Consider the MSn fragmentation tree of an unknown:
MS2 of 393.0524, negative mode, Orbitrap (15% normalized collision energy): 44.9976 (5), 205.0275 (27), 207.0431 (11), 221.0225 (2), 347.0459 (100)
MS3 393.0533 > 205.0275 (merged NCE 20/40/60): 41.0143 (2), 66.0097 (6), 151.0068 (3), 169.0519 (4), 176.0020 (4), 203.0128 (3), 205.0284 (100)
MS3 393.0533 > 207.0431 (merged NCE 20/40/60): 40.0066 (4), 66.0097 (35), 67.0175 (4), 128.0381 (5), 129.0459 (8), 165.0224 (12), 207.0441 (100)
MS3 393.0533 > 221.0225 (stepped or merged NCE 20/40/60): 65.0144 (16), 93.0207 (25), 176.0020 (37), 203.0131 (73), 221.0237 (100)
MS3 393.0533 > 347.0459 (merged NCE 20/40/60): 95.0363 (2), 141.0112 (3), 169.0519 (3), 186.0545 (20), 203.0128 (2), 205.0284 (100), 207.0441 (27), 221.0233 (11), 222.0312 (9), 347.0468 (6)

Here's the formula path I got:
C17H15Cl2N4O3- -(C8H7ClO3)-> C9H8ClN4-
C17H15Cl2N4O3- -(C8H9ClO2)-> C9H6ClN4O-
C17H15Cl2N4O3- -(CH2O2)-> C16H13Cl2N4O-
Question: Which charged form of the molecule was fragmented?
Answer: [M+HCOO]-
Question: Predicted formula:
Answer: C16H14Cl2N4O
Question: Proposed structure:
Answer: Clc1ccc(OCc2ccccc2Cl)c(CNc2ncn[nH]2)c1
